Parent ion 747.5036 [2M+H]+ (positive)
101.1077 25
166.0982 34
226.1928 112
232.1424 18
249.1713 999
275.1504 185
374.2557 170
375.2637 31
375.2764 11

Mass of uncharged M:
373.2478
Formula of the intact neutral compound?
C20H31N5O2
Assign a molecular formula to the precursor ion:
C40H63N10O4+
Which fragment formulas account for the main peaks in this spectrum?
374.2557 C20H32N5O2+; 275.1504 C14H19N4O2+; 249.1713 C13H21N4O+; 226.1928 C12H24N3O+; 166.0982 C8H12N3O+
Record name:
3-cyclohexyl-1-[1-(4,5,6,7-tetrahydro-1H-indazole-6-carbonyl)piperidin-4-yl]urea
Suggested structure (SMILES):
O=C(NC1CCCCC1)NC1CCN(C(=O)C2CCc3cn[nH]c3C2)CC1
Instrument:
Bruker timsTOF Pro 2
Collision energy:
60 eV
CCS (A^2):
285.0
